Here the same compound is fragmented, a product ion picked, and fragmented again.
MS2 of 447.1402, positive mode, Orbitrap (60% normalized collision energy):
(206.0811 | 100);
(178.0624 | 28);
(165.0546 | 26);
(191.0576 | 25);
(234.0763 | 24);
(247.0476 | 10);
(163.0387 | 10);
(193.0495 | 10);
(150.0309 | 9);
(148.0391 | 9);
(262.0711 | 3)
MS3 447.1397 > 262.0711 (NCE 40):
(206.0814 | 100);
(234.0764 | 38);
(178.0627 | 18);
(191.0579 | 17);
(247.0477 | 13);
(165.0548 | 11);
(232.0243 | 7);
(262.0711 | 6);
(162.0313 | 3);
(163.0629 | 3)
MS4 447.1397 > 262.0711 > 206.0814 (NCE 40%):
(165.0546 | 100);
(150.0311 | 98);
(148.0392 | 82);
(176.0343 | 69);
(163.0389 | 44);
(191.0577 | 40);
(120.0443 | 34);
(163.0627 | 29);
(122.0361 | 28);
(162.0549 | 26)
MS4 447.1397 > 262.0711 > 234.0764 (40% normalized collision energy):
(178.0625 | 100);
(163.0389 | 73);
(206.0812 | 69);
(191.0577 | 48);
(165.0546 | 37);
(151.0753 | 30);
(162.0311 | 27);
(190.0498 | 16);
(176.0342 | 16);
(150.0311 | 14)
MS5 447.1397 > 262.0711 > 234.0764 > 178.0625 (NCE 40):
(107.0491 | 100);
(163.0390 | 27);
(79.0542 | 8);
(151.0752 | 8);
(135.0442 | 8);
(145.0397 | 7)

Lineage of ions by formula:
C21H23N2O9+ -(C8H11NO4)-> C13H12NO5+ -(C2O2)-> C11H12NO3+
C21H23N2O9+ -(C8H11NO4)-> C13H12NO5+ -(CO)-> C12H12NO4+ -(C2H2NO)-> C10H10O3+
- How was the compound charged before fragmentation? [M+H]+
- Chemical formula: C21H22N2O9
- Enter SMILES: COc1ccc2cc(N(C)C(=O)C3=NOC4C(O)C=CC(O)C4(O)C3)c(=O)oc2c1OC
- Compound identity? trichodermamide C
- Name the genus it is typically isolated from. Penicillium
